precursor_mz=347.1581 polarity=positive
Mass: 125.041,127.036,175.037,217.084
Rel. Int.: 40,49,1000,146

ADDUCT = [M+H]+
FORMULA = C16H21F3N2O3
FRAGMENTS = 217.084 C11H12F3O+, 175.037 C8H6F3O+
SMILES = CCC(=O)NCC(=O)NCc1ccc(OC(C)C)cc1C(F)(F)F
INSTRUMENT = Bruker timsTOF Pro 2
COLLISION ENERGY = 20/40/60 eV combined
CCS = 185.4
